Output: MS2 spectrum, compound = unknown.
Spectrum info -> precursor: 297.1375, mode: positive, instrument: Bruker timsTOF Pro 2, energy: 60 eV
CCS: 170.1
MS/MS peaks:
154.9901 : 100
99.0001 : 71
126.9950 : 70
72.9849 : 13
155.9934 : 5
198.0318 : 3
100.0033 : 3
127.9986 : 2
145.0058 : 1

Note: [M+H]+ assumed; M = 297.1375 - 1.0073 = 296.1302 Da.
The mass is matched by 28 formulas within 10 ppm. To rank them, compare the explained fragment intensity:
C13H20N4O2S -1.6 ppm, 97%
C14H21N2O3P +4.2 ppm, 97%
C11H22FN2O4P +0.3 ppm, 96%
C15H21ClN2O2 +3.6 ppm, 96%
No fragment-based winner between C15H21ClN2O2 and C13H20N4O2S; C15H21ClN2O2 is assigned (+3.6 ppm, RDBE 6).
Working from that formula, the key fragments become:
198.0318 C9H9ClNO2+, loss of C6H13N
154.9901 C7H4ClO2+, loss of C8H18N2
126.9950 C6H4ClO+, loss of C9H18N2O
99.0001 C5H4Cl+, loss of C10H18N2O2
The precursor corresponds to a C15H21ClN2O2 species with structure c1c(O)ccc(Cl)c1C(=O)NCCN1CCCCCC1.
